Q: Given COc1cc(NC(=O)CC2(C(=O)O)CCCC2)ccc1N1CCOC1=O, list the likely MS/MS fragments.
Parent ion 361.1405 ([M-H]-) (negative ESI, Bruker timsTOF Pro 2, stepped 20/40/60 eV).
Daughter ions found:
361.140,1000
207.078,782
153.056,390
343.129,186
133.040,153
109.065,95
317.150,87
243.114,84
